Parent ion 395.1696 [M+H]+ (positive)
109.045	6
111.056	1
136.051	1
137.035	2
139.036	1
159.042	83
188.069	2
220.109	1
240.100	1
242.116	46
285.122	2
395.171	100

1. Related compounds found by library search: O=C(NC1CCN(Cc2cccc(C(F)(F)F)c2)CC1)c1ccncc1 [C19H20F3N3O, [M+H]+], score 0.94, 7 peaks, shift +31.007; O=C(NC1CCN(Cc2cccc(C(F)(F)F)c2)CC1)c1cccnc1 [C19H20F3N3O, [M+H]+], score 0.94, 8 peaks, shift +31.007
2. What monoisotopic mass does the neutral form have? 394.1617
3. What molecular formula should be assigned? C19H21F3N4O2
4. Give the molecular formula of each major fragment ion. 242.116 C13H15F3N+, 159.042 C8H6F3+, 109.045 C7H6F+
5. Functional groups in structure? amide, methoxy, tertiary amine, benzene ring, piperidine, trifluoromethyl
6. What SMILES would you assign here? C(=O)(NC1CCN(Cc2cccc(C(F)(F)F)c2)CC1)c1ccc(OC)nn1
7. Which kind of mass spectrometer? Bruker timsTOF Pro 2
8. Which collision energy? stepped 20/40/60 eV
9. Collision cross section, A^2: 190.6
